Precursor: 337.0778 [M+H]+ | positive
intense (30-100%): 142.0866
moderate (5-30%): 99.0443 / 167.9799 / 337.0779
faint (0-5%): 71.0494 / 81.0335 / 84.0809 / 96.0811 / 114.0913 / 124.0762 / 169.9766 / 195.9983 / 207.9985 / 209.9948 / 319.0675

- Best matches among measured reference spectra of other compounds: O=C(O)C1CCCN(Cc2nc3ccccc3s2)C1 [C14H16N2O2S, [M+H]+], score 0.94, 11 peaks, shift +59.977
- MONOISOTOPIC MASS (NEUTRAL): 336.0699
- Formula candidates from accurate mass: C16H17ClN2O2S (+1.8 ppm), C9H19F2N2O5PS (-4.5 ppm), C9H14ClFN8OS (+6.4 ppm), C11H9FN8O4 (-7.6 ppm); 109 CHNOPSFCl formulas within 10 ppm
- Write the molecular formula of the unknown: C16H17ClN2O2S
- Predicted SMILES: O=C(O)C1CCCN(Cc2nc(-c3cccc(Cl)c3)cs2)C1
- MS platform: Bruker timsTOF Pro 2
- Energy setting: stepped 20/40/60 eV
- CCS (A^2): 177.3
